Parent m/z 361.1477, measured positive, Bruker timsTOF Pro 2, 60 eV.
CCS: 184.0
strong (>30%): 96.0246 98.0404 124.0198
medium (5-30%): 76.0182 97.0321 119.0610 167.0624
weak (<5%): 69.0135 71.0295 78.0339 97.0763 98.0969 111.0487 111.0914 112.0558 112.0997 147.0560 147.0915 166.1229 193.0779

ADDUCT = [M+H]+
PRECURSOR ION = C18H19F2N4O2+
FORMULA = C18H18F2N4O2
GROUPS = amide, pyridine, piperazine, aryl fluoride
SMILES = CC1C(C)N(C(=O)c2ccncc2F)CCN1C(=O)c1ccncc1F
